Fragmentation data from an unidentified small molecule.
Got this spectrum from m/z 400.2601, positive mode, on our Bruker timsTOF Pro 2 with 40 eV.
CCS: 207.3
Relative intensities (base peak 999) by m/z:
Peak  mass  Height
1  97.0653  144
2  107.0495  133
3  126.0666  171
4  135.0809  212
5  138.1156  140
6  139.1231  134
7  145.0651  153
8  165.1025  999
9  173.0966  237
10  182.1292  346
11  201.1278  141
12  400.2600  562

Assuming [M+H]+, what neutral mass results? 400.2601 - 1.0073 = 399.2528 Da.
Of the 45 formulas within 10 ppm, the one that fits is C23H33N3O3 (+1.6 ppm, RDBE 9).
Breaking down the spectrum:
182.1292 C9H16N3O+, loss of C14H18O2
173.0966 C12H13O+, loss of C11H21N3O2
165.1025 C9H13N2O+, loss of C14H21NO2
135.0809 C9H11O+, loss of C14H23N3O2
126.0666 C5H8N3O+, loss of C18H26O2
Fragment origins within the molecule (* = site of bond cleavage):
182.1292 *NC(=O)c1cc(C(C)(C)C)nn1C
173.0966 *CC1(c2ccc(*)cc2)CCOCC1
165.1025 *C(=O)c1cc(C(C)(C)C)nn1C
126.0666 *NC(=O)c1cc(*)nn1C
The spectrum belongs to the C23H33N3O3 compound CCOc1ccc(C2(CNC(=O)c3cc(C(C)(C)C)nn3C)CCOCC2)cc1.
